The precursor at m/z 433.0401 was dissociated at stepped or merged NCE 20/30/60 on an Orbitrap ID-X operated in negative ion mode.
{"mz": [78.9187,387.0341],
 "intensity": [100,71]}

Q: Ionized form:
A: [M+HCOO]-
Q: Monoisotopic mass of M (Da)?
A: 388.0423
Q: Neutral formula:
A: C18H17BrN2O3
Q: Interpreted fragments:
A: 387.0341 C18H16BrN2O3-; 78.9187 Br-
Q: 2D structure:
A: COc1cc(NC(=O)c2cccc(Br)c2)ccc1N1CCCC1=O
